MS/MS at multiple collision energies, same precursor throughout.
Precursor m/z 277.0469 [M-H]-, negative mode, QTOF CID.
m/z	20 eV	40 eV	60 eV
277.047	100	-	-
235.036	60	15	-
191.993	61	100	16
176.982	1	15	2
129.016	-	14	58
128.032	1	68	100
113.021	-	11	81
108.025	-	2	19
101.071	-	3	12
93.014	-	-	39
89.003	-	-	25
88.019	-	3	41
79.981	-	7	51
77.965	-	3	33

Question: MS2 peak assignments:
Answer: 235.036 C8H9F2N2O2S-, 191.993 C6H4F2NO2S-, 176.982 C6H3F2O2S-, 113.021 C6H3F2-, 101.071 C4H9N2O-, 93.014 C6H2F-, 79.981 H2NO2S-, 77.965 NO2S-
Question: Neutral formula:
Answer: C10H12F2N2O3S
Question: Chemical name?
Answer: N-[2-(3,4-difluorobenzenesulfonamido)ethyl]acetamide
Question: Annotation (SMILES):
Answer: CC(=O)NCCNS(=O)(=O)c1ccc(F)c(F)c1
